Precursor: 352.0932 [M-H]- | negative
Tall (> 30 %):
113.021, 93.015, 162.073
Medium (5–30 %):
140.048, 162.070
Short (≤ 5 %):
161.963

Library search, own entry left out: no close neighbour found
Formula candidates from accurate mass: C16H17F2N3O2S (-1.4 ppm), C9H17F2N9S2 (-3.3 ppm), C15H25Cl2NO2S (+6.1 ppm), C12H21FN3O4PS (+8.6 ppm), C18H15F4NO2 (-9.7 ppm); 97 CHNOPSFCl formulas within 10 ppm
What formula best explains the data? C16H17F2N3O2S
How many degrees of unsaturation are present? 9
Structure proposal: O=S(=O)(NC1CCN(c2ccccn2)CC1)c1c(F)cccc1F
Which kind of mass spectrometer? Bruker timsTOF Pro 2
Which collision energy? 40 eV
Collision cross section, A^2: 180.4
